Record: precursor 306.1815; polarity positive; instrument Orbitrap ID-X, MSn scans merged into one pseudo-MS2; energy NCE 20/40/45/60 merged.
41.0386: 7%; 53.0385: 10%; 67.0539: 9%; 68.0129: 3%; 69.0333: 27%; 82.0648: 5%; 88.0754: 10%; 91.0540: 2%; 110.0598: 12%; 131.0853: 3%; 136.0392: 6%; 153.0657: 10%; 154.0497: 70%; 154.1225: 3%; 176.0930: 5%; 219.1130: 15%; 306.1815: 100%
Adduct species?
[M+H]+
Formulas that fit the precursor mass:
C16H23N3O3 (+0.9 ppm), C9H23N9OS (-1.3 ppm), C14H28NO4P (-4.5 ppm); 7 CHNOPSFCl formulas within 5 ppm
Q: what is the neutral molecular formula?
C16H23N3O3
Note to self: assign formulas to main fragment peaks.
219.1130 C12H15N2O2+, 110.0598 C6H8NO+, 69.0333 C4H5O+
Putative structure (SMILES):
O=C(NCC1(N2CCOCC2)CCC1)c1cc(C2CC2)on1
